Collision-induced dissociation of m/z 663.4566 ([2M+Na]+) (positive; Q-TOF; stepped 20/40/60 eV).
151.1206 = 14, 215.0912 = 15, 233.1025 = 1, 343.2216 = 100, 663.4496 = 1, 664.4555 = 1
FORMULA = C16H28N6O
SMILES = O=C(NCCN1CCCCC1)Nc1ncn(C2CCCCC2)n1
